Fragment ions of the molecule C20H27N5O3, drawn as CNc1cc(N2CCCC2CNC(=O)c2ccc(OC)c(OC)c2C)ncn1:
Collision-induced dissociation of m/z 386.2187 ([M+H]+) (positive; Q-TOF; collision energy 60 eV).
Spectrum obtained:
big peaks, > 30 %: m/z 136.052,179.071 [C10H11O3+],91.054 [C7H7+],135.044 [C8H7O2+]
mid-size peaks, 5–30 %: m/z 108.057 [C5H6N3+],123.081 [C8H11O+],191.129 [C10H15N4+],77.038 [C6H5+],106.041 [C5H4N3+],79.054,121.028,78.046
CCS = 199.8
